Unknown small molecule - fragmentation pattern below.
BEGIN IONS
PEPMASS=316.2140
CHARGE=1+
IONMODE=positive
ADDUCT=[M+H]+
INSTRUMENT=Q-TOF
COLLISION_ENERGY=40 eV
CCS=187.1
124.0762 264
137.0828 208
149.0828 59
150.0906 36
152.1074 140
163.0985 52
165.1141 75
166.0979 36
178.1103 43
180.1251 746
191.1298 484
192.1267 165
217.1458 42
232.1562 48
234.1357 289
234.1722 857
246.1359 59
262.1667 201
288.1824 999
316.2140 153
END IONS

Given [M+H]+, one obtains M = 316.2140 - 1.0073 = 315.2067 Da.
10 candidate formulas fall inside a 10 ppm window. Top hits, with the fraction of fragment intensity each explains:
C14H26FN5O2 -1.0 ppm, 36%
C17H25N5O +2.6 ppm, 100%
C14H29N5OS -8.1 ppm, 36%
The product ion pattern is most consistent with C17H25N5O (mass error +2.6 ppm, RDBE 8).
With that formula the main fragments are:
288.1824 C15H22N5O+, loss of ethylene (C2H4)
262.1667 C13H20N5O+, loss of C4H6
234.1722 C12H20N5+, loss of C5H6O
234.1357 C11H16N5O+, loss of C6H10
192.1267 C9H14N5+, loss of C8H12O
191.1298 C10H15N4+, loss of C7H11NO
180.1251 C8H14N5+, loss of C9H12O
137.0828 C6H9N4+, loss of C11H17NO
124.0762 C7H10NO+, loss of C10H16N4
Bond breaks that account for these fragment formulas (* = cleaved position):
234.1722 *N1CCN(c2cc(NCC3CC3)ncn2)CC1
192.1267 *CNc1cc(N2CCN(*)CC2)ncn1
180.1251 *Nc1cc(N2CCN(*)CC2)ncn1
The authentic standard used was 6-(4-cyclobutanecarbonylpiperazin-1-yl)-N-(cyclopropylmethyl)pyrimidin-4-amine, C17H25N5O, SMILES O=C(C1CCC1)N1CCN(c2cc(NCC3CC3)ncn2)CC1.
